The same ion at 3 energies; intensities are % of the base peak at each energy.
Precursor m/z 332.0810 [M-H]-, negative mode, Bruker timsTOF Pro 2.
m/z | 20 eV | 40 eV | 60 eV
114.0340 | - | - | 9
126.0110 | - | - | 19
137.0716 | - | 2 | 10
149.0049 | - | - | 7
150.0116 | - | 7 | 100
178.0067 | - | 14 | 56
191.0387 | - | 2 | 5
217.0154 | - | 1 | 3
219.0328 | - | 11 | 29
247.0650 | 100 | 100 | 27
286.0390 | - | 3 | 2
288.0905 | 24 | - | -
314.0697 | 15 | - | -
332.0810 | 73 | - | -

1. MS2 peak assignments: 314.0697 C16H13ClN3O2-, 288.0905 C15H15ClN3O-, 247.0650 C13H12ClN2O-, 219.0328 C11H8ClN2O-
2. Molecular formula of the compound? C16H16ClN3O3
3. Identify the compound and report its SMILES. Cc1nn(-c2ccc(Cl)cc2)cc1C(=O)N1CCCC1C(=O)O
